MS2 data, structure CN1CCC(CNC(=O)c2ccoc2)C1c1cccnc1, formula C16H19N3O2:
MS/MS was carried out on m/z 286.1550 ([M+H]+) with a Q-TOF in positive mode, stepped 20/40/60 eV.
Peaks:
pic 286.156 / 1.000 "C16H20N3O2+"
pic 255.113 / 0.084 "C15H15N2O2+"
pic 243.113 / 0.102 "C14H15N2O2+"
pic 175.124 / 0.126 "C11H15N2+"
pic 163.124 / 0.272 "C10H15N2+"
pic 144.081 / 0.079 "C10H10N+"
pic 132.081 / 0.141 "C9H10N+"
pic 130.066 / 0.086 "C9H8N+"
pic 120.082 / 0.371 "C8H10N+"
pic 118.065 / 0.064 "C8H8N+"
pic 117.058 / 0.123 "C8H7N+"
pic 106.066 / 0.051 "C7H8N+"
pic 96.082 / 0.604 "C6H10N+"
pic 95.013 / 0.873 "C5H3O2+"
pic 81.057 / 0.052 "C5H7N+"
pic 80.050 / 0.164 "C5H6N+"
CCS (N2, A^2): 167.9
